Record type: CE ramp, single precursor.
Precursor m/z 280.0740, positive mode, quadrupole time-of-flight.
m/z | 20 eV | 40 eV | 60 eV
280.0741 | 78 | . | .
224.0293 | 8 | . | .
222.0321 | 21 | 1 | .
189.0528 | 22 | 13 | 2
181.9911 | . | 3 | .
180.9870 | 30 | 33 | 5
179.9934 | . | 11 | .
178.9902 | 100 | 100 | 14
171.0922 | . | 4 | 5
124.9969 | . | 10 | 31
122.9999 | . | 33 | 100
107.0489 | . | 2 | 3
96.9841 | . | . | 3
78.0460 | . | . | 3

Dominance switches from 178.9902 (C9H4ClO2+) to 122.9999 (C7H4Cl+) across the collision energy range.
- Which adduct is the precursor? [M+H]+
- Key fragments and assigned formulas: 222.0321 C11H9ClNO2+; 178.9902 C9H4ClO2+; 122.9999 C7H4Cl+
- Neutral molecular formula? C14H14ClNO3
- Suggested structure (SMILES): CC1COCCN1C(=O)c1cc2cc(Cl)ccc2o1
